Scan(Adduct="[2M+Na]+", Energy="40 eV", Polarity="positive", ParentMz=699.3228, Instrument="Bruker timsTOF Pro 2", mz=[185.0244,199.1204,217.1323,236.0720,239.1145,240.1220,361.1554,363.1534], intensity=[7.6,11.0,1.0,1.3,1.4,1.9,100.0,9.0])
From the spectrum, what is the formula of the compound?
C17H26N2O3S
Assign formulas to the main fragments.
361.1554 C17H26N2NaO3S+; 199.1204 C11H16N2Na+; 185.0244 C6H10NaO3S+
Annotated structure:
CC(C)CS(=O)(=O)CC(=O)n1ccccc1=NC1CCCCC1
